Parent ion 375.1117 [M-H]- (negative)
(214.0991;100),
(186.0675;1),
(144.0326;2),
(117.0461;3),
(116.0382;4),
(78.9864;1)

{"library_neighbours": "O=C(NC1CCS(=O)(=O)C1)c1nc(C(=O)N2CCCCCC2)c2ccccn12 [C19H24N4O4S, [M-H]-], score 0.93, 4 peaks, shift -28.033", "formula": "C17H20N4O4S", "fragments": "214.0991 C12H12N3O-, 117.0461 C7H5N2-, 116.0382 C7H4N2-", "rdbe": "10", "groups": "amide; sulfone; pyridine; pyrrolidine; imidazole", "smiles": "O=C(NC1CCS(=O)(=O)C1)c1nc(C(=O)N2CCCC2)c2ccccn12", "instrument": "Bruker timsTOF Pro 2", "collision_energy": "40 eV", "ccs": "194.7"}
